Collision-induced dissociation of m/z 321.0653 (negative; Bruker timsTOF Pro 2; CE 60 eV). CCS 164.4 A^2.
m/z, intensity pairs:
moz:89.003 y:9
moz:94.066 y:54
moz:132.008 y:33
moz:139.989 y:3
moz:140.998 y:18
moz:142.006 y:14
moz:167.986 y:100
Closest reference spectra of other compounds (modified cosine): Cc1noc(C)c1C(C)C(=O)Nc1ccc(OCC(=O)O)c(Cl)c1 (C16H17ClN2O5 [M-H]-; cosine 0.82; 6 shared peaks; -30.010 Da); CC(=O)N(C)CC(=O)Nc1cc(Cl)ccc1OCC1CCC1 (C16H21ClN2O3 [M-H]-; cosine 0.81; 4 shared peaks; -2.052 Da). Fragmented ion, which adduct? [M-H]-. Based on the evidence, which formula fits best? C15H15ClN2O4. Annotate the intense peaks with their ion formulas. 167.986 C7H3ClNO2-, 142.006 C6H5ClNO-, 132.008 C7H2NO2-, 94.066 C6H8N-, 89.003 C6HO-. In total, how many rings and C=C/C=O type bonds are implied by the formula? 9. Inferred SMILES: O(CC(=O)O)c1ccc(NC(=O)c2cc(C)[nH]c2C)cc1Cl.
